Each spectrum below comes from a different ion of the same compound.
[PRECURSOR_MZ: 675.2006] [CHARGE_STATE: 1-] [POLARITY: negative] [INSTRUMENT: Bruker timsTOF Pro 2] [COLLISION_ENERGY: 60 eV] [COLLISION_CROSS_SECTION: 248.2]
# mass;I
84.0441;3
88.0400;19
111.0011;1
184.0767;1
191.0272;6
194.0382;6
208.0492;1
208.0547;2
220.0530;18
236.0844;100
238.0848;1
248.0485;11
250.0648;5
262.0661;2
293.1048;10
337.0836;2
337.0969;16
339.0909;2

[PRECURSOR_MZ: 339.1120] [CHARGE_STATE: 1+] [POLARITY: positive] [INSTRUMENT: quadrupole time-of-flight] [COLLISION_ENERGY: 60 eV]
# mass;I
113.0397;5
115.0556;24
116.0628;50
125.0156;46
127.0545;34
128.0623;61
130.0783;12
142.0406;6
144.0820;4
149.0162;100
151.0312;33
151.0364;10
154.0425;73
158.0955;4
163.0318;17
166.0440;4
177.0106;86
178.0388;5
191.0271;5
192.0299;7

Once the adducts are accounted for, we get 338.1039 from 675.2006 as [2M-H]-; 338.1047 from 339.1120 as [M+H]+.
Formula: C16H19ClN2O4
Fragments: from the [2M-H]- precursor, 337.0969 C16H18ClN2O4-, 248.0485 C13H11ClNO2-, 236.0844 C13H15ClNO-, 220.0530 C12H11ClNO-, 88.0400 C3H6NO2-
Smiles: CN(CC(=O)O)C(=O)C1CCC(=O)N(C)C1c1cccc(Cl)c1
